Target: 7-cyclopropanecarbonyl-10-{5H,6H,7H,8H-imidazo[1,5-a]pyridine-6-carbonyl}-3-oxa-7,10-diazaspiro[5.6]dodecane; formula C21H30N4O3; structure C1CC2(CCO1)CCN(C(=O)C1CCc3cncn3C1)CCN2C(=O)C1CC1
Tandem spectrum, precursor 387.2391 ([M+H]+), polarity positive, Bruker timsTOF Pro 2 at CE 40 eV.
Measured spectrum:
**big peaks** 387.239 [C21H31N4O3+],277.166 [C14H21N4O2+],319.213 [C17H27N4O2+]
**mid-size peaks** 357.229 [C20H29N4O2+],167.082 [C8H11N2O2+],209.140,289.166 [C15H21N4O2+],221.140 [C11H17N4O+],112.076 [C6H10NO+],149.071 [C8H9N2O+],123.092 [C7H11N2+]
**small peaks** 192.113 [C10H14N3O+],289.203 [C16H25N4O+],121.076 [C7H9N2+],153.102 [C8H13N2O+],141.103 [C7H13N2O+]
CCS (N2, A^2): 188.2
